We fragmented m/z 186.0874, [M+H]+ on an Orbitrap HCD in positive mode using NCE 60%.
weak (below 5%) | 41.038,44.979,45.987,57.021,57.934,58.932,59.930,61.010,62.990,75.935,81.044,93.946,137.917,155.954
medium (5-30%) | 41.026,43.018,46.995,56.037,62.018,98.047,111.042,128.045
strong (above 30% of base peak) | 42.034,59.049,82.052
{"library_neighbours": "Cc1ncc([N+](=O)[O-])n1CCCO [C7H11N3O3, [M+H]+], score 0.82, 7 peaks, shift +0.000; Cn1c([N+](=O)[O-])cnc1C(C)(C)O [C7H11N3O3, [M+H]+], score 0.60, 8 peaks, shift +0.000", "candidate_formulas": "C7H11N3O3 (+0.4 ppm), C5H13F2N3S (+1.6 ppm)", "formula": "C7H11N3O3", "fragments": "82.052 C4H6N2+, 59.049 C3H7O+, 43.018 C2H3O+", "name": "Secnidazole", "smiles": "Cc1ncc([N+](=O)[O-])n1CC(C)O"}
